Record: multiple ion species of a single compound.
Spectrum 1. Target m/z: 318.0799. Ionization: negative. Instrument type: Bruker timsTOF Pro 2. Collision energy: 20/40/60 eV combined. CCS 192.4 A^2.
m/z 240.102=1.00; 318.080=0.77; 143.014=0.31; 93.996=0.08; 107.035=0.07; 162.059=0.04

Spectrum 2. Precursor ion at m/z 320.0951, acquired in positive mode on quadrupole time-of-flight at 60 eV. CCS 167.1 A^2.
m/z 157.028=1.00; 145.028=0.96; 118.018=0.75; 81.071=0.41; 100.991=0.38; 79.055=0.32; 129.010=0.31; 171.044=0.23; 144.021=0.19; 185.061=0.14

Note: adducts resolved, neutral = 319.0872 from 318.0799 as [M-H]-, 319.0878 from 320.0951 as [M+H]+.
Formula: C11H18ClN5O2S
Fragments: from the [M+H]+ precursor, 81.071 C6H9+; 79.055 C6H7+
Smiles: c1nc(N)c(Cl)c(NCC2CCCC2NS(C)(=O)=O)n1
